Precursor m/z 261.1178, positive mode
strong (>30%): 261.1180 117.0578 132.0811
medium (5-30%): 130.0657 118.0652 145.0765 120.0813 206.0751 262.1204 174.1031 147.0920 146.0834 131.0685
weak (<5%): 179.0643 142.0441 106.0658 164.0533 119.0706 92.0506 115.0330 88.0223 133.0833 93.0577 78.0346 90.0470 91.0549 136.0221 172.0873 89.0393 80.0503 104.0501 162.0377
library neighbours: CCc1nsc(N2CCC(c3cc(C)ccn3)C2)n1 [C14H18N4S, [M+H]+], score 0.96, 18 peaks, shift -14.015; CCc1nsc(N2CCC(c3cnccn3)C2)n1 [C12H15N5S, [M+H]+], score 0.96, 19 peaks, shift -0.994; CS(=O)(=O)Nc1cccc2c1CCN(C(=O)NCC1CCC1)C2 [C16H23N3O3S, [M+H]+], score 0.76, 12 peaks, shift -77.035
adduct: [M+H]+
candidate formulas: C10H17FN4OS (-0.7 ppm), C12H21ClN2S (-3.4 ppm), C13H16N4S (+3.7 ppm), C12H20O4S (+8.8 ppm); 17 CHNOPSFCl formulas within 10 ppm
formula: C13H16N4S
fragments: 147.0920 C9H11N2+; 146.0834 C9H10N2+; 145.0765 C9H9N2+; 132.0811 C9H10N+; 130.0657 C9H8N+; 120.0813 C8H10N+; 118.0652 C8H8N+; 117.0578 C8H7N+
smiles: CCc1nsc(N2CCC(c3ccccn3)C2)n1
instrument: Bruker timsTOF Pro 2
collision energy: 20/40/60 eV combined
ccs: 158.4
